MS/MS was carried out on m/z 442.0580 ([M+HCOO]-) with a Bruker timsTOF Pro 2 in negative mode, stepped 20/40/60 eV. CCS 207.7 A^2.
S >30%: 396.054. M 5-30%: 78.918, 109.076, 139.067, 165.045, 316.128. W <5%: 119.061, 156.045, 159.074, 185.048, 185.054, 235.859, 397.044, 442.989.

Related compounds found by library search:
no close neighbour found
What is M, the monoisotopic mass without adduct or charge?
397.0601
Empirical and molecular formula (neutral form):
C17H18BrF2N3O
Losses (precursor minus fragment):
CH2O2 (formic acid from the adduct) to 396.054
Groups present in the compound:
amide, benzene ring, pyrazole, aryl bromide
Canonical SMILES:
Cc1nn(C(F)F)c(C)c1CC(=O)NC1CC1c1ccccc1Br
